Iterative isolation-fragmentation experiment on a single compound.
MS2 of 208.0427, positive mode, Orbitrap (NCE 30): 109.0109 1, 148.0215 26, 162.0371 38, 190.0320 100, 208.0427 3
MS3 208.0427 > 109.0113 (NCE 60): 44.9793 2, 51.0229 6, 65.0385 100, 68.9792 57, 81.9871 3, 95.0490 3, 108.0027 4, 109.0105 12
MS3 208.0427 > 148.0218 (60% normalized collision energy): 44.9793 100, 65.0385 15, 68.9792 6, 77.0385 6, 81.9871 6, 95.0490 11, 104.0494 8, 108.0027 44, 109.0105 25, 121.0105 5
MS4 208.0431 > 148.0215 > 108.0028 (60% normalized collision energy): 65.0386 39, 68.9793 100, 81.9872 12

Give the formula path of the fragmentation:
C10H10NO2S+ -(C2H4O2)-> C8H6NS+ -(C2H2N)-> C6H4S+
Q: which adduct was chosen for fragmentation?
[M+H]+
State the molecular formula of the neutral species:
C10H9NO2S
Which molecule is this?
3-(1,3-benzothiazol-2-yl)propanoic acid
Structure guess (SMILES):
O=C(O)CCc1nc2ccccc2s1
